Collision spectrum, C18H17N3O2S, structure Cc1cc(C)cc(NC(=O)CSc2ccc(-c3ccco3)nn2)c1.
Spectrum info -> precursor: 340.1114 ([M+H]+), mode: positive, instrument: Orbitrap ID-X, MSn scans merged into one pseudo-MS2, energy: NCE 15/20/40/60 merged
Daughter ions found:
mz;I;Ion
82.9949;40;
91.0541;210;C7H7+
105.0334;77;
134.0184;51;
135.0136;48;
163.0211;74;C9H7OS+
191.0273;621;C9H7N2OS+
219.0223;1000;C10H7N2O2S+
